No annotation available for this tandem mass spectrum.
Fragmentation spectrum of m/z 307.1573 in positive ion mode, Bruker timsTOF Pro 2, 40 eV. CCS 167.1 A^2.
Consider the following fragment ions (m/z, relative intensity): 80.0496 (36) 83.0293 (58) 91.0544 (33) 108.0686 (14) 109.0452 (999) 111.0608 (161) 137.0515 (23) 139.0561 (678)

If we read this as [M+H]+, the neutral should be 307.1573 - 1.0073 = 306.1500 Da.
Elemental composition C15H19FN4O2 (+2.7 ppm, RDBE 8), picked from 26 formulas within 10 ppm.
The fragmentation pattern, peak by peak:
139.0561 C8H8FO+, loss of C7H12N4O
111.0608 C7H8F+, loss of C8H12N4O2
109.0452 C7H6F+, loss of C8H14N4O2; fluorobenzyl
91.0544 C7H7+, loss of C8H13FN4O2; benzyl/tropylium
83.0293 C5H4F+, loss of C10H16N4O2
80.0496 C5H6N+, loss of C10H14FN3O2
Thus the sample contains 4-[(3S,4S)-1-[(5-fluoro-2-methoxyphenyl)methyl]-4-methoxypyrrolidin-3-yl]-1H-1,2,3-triazole (C15H19FN4O2), drawn as COc1ccc(F)cc1CN1CC(OC)C(c2c[nH]nn2)C1.
